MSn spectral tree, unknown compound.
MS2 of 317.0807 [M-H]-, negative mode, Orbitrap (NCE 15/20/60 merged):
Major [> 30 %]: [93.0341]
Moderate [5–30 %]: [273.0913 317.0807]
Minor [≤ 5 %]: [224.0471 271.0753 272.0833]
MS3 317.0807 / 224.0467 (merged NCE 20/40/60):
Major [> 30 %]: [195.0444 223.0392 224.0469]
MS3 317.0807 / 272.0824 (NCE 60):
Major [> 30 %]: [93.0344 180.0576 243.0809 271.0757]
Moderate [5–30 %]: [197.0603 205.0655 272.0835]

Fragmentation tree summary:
C20H13O4-, minus C6H5O gives C14H8O3-
C20H13O4-, minus CHO2 gives C19H12O2-
1. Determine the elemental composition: C20H14O4
2. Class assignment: Benzofurans / Benzofuranones
3. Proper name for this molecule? phenolphthalein
4. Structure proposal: O=C1OC(c2ccc(O)cc2)(c2ccc(O)cc2)c2ccccc21
